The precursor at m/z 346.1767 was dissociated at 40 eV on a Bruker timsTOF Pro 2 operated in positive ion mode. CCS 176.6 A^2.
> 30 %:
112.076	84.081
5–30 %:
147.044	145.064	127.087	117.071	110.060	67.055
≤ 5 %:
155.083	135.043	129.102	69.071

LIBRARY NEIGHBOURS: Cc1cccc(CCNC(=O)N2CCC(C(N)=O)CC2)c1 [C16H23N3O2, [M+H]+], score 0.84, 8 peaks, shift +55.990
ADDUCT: [M+H]+
FORMULA: C18H23N3O4
FRAGMENTS: 147.044 C9H7O2+, 145.064 C10H9O+, 127.087 C6H11N2O+, 117.071 C9H9+, 112.076 C6H10NO+, 110.060 C6H8NO+, 84.081 C5H10N+, 67.055 C5H7+
SMILES: NC(=O)C1CCN(C(=O)NCC2(c3ccc4c(c3)OCO4)CC2)CC1
